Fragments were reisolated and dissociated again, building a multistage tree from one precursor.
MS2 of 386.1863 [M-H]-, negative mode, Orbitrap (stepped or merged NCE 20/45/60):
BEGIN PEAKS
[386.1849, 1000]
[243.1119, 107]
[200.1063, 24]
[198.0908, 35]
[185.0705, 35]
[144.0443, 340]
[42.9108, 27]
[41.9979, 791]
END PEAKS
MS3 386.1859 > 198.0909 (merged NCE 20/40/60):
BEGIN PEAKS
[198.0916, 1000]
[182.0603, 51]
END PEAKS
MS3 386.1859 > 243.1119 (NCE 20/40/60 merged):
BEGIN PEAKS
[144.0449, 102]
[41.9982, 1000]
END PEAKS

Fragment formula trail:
C24H24N3O2- -(C11H12N2O)-> C13H12NO-
What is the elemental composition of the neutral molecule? C24H25N3O2. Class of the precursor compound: Isoquinolones and derivatives. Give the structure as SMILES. CC(C)Cn1cc(C(=O)NCCc2c[nH]c3ccccc23)c2ccccc2c1=O.
